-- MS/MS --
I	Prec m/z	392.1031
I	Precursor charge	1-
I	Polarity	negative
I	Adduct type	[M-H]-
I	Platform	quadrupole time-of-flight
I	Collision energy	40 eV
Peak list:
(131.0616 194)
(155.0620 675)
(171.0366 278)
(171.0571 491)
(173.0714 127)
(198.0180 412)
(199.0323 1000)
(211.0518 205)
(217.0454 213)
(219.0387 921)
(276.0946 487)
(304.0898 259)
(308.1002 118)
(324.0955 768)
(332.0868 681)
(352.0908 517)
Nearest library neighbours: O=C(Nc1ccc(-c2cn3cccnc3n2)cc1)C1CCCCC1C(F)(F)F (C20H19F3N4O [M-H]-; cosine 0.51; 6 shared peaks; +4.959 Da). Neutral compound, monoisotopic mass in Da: 393.1100. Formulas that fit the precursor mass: C19H15F4N3O2 (+0.9 ppm), C17H20FN5OS2 (+2.7 ppm), C21H16FN3O4 (-5.4 ppm), C19H21ClFN3OS (+6.6 ppm), C12H29ClN3O3PS2 (+6.9 ppm); 149 CHNOPSFCl formulas within 10 ppm. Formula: C19H15F4N3O2. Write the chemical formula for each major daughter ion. 352.0908 C19H12F2N3O2-; 332.0868 C19H11FN3O2-; 324.0955 C18H12F2N3O-; 276.0946 C17H11FN3-; 211.0518 C12H7N2O2-; 173.0714 C10H9N2O-; 155.0620 C10H7N2-; 131.0616 C8H7N2-. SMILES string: Cc1ccc(-n2[nH]c(C(=O)NC(c3ccc(F)cc3)C(F)(F)F)cc2=O)cc1.
